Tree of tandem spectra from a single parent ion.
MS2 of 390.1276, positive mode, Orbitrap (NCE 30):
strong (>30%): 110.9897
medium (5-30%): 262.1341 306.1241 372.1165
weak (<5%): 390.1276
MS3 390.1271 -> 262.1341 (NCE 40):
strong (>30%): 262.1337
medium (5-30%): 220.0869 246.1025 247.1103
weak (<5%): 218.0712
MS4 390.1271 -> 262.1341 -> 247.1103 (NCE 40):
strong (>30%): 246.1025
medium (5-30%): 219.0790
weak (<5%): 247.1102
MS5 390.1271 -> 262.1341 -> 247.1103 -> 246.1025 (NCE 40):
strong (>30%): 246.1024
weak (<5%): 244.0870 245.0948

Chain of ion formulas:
C22H20N3O2S+ -(C5H4O2S)-> C17H16N3+ -(CH3)-> C16H13N3+ -(H)-> C16H12N3+
Adduct: [M+H]+
Formula: C22H19N3O2S
Smiles: c1csc(C(=O)Nc2ccc(C(C)C)cc2-c2nc3ccccc3[nH]c2=O)c1
